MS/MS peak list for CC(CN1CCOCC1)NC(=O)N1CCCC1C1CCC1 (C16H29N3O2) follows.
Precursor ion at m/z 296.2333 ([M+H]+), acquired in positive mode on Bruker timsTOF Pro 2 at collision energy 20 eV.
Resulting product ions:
Strong: m/z 126.1282,171.1136,209.1655,296.2338
Ion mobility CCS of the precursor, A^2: 172.2
